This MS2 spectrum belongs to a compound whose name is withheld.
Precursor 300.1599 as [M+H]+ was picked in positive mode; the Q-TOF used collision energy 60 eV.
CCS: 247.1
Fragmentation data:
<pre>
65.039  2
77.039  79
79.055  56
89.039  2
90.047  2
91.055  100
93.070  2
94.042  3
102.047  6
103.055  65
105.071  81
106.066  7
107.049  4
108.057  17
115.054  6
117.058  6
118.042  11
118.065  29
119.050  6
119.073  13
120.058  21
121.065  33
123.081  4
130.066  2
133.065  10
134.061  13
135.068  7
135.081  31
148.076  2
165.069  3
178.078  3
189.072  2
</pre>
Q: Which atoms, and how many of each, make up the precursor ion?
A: C18H22NO3+
Q: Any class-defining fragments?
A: 121.065 = methoxybenzyl; 91.055 = benzyl/tropylium; 77.039 = phenyl
Q: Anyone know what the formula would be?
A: C18H21NO3
Q: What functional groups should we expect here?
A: amide; methoxy; benzene ring
Q: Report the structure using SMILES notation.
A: c1cccc(C(OC)C(=O)NCCc2ccc(OC)cc2)c1
